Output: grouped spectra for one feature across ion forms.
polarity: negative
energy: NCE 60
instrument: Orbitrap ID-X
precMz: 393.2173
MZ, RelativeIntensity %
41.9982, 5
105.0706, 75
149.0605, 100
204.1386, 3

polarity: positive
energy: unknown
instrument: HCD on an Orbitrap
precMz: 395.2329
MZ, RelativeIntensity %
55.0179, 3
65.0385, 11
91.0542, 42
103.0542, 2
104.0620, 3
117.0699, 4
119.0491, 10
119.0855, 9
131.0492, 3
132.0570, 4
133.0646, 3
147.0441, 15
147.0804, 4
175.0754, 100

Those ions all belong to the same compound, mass 394.2246 from 393.2173 as [M-H]-; 394.2256 from 395.2329 as [M+H]+.
formula	C24H30N2O3
fragments	from the [M+H]+ precursor, 175.0754 C11H11O2+; 147.0441 C9H7O2+; 119.0855 C9H11+; 119.0491 C8H7O+; 91.0542 C7H7+
smiles	Cc1cc(C)cc(C(=O)N(NC(=O)c2ccc3c(c2C)CCCO3)C(C)(C)C)c1
name	chromafenozide
